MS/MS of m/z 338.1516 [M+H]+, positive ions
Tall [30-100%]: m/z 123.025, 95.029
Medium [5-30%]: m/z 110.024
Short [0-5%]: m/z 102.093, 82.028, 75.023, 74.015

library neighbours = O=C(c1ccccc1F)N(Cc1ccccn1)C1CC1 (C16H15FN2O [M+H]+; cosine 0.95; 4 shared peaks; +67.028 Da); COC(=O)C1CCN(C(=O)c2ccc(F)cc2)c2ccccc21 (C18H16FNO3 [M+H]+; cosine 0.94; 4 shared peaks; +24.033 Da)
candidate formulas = C8H22ClF2N7O3 (+0.7 ppm), C16H20FN3O4 (+1.6 ppm), C17H21F2N3S (+5.6 ppm), C16H21ClFN5 (-7.8 ppm); 48 CHNOPSFCl formulas within 10 ppm
formula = C16H20FN3O4
fragments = 123.025 C7H4FO+; 110.024 C5H4NO2+; 95.029 C6H4F+
smiles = CCOC1CN(C(=O)C(CC(N)=O)NC(=O)c2ccccc2F)C1
instrument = Bruker timsTOF Pro 2
collision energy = 60 eV
ccs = 180.0
